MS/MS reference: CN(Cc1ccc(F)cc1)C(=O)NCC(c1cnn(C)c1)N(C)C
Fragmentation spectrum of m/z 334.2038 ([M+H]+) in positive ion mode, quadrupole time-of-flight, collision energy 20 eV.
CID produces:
109.0453	753
179.0934	42
232.1252	182
289.1467	999
334.2042	28
Collision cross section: 182.2
